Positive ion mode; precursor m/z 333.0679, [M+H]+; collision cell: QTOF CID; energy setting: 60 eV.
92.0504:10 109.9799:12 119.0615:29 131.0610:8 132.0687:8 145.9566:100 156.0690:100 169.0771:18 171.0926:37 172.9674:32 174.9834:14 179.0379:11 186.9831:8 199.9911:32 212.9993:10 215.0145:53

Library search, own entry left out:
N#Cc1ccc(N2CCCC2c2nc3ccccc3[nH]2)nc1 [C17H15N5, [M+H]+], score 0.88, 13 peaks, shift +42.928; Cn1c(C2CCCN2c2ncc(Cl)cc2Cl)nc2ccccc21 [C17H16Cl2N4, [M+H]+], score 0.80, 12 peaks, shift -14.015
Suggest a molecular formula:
C16H14Cl2N4
Peak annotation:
215.0145 C9H9Cl2N2+; 156.0690 C10H8N2+; 145.9566 C5H2Cl2N+
How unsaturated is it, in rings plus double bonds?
11
Present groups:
benzene ring, pyridine, pyrrolidine, imidazole, aryl chloride
Structure, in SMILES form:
Clc1cnc(N2CCCC2c2nc3ccccc3[nH]2)c(Cl)c1
